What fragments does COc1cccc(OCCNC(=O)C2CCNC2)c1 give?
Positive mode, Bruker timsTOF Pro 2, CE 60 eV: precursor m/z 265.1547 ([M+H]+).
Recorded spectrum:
68.0503 16 C4H6N+
69.0342 50 C4H5O+
70.0295 19 C3H4NO+
70.0659 65 C4H8N+
77.0392 49 C6H5+
91.0547 37 C7H7+
92.0267 18 C6H4O+
98.0608 32 C5H8NO+
108.0576 18 C7H8O+
110.0369 30 C6H6O2+
112.0763 100 C6H10NO+
125.0605 47 C7H9O2+
Collision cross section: 164.2
